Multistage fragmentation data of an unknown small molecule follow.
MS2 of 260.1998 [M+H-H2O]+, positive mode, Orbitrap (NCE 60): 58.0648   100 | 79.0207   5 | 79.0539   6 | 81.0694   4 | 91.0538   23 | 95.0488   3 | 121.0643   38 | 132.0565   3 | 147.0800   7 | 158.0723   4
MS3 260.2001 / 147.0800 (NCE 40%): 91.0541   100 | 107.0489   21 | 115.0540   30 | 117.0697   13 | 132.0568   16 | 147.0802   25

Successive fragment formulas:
C17H26NO+, minus C7H15N gives C10H11O+
Q: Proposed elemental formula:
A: C17H27NO2
Q: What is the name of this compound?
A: venlafaxine
Q: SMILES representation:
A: COc1ccc(C(CN(C)C)C2(O)CCCCC2)cc1
